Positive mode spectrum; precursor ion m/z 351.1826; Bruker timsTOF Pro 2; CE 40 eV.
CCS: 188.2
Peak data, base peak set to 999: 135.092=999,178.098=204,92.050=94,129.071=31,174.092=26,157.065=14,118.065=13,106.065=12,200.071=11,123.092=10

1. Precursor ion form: [M+H]+
2. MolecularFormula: C20H22N4O2
3. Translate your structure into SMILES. COc1ccc(CNCC2CC(=O)N(C)C2c2ccncc2)cc1C#N
4. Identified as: 2-methoxy-5-[({[(2R,3S)-1-methyl-5-oxo-2-(pyridin-4-yl)pyrrolidin-3-yl]methyl}amino)methyl]benzonitrile
